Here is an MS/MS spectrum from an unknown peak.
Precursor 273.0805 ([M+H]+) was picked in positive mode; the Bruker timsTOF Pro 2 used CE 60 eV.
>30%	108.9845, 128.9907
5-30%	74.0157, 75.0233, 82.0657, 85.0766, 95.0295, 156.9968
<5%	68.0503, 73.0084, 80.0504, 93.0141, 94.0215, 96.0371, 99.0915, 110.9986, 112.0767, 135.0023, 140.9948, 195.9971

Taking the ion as [M+H]+, the neutral mass is 273.0805 - 1.0073 = 272.0732 Da.
Taking C12H14ClFN2O2 from the 31 candidates at 10 ppm (+1.6 ppm error, RDBE 6).
Fragment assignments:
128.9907 C6H3ClF+, loss of C6H12N2O2
96.0371 C6H5F+, loss of C6H10ClN2O2
95.0295 C6H4F+, loss of C6H11ClN2O2
94.0215 C6H3F+, loss of C6H12ClN2O2
93.0141 C6H2F+, loss of C6H13ClN2O2
85.0766 C4H9N2+, loss of C8H6ClFO2
82.0657 C5H8N+, loss of C7H7ClFNO2
75.0233 C6H3+, loss of C6H12ClFN2O2
Which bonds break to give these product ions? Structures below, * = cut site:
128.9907 *c1ccc(F)c(Cl)c1
96.0371 *c1ccc(F)c(*)c1
95.0295 *c1ccc(F)c(*)c1
94.0215 *c1ccc(F)c(*)c1
The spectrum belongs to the C12H14ClFN2O2 compound NC1CCN(C(=O)COc2ccc(F)c(Cl)c2)C1.
